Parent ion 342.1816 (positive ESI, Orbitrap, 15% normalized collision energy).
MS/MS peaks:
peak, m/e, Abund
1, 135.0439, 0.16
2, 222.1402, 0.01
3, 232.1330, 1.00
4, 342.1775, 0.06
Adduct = [M+H]+
Formula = C19H23N3O3
Smiles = COc1ccccc1C(=O)N1CCCC(COc2ncc(C)cn2)C1
